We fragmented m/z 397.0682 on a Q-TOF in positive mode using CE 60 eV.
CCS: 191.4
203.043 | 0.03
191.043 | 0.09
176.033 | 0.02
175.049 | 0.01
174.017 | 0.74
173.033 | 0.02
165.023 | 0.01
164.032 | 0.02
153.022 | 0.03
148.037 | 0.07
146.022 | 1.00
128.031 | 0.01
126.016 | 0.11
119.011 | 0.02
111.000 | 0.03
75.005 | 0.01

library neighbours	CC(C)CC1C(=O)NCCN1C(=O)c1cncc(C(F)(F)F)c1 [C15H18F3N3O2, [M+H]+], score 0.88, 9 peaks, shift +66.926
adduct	[M+H]+
formula	C17H12ClF3N4O2
groups	amide; benzene ring; pyridine; trifluoromethyl; aryl chloride
smiles	O=C(NCCc1nc(-c2ccc(Cl)cc2)no1)c1cncc(C(F)(F)F)c1
